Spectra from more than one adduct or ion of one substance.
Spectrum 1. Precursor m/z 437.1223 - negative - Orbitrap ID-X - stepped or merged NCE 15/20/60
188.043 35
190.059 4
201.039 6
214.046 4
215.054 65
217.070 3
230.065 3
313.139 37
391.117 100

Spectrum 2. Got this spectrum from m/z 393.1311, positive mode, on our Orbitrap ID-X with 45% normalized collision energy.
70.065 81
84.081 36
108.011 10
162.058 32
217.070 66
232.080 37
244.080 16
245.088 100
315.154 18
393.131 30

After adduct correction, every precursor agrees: 392.1241 from 437.1223 as [M+HCOO]-, 392.1238 from 393.1311 as [M+H]+.
What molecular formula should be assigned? C14H19F3N6O2S. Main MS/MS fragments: from the [M+HCOO]- precursor, 391.117 C14H18F3N6O2S-, 313.139 C13H16F3N6-. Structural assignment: Cc1c(NCC2CCCN2S(C)(=O)=O)nn2c(C(F)(F)F)nnc2c1C.
